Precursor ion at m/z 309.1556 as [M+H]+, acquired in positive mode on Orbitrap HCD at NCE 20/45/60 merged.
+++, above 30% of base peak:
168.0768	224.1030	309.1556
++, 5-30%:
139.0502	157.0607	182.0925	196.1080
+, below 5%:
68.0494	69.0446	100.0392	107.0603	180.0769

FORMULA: C14H20N4O4
SMILES: c1(OC)cc(OC)nc(N2CCOC(C(=O)NC3CC3)C2)n1
